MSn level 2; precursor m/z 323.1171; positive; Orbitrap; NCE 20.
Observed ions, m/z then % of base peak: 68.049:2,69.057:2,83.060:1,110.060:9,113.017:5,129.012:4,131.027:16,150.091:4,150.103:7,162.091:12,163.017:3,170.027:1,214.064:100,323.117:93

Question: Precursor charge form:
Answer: [M+H]+
Question: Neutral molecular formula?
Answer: C14H18N4O3S
Question: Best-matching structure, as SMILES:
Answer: Cc1ccc(OC2CCN(S(=O)(=O)c3cn(C)cn3)C2)nc1
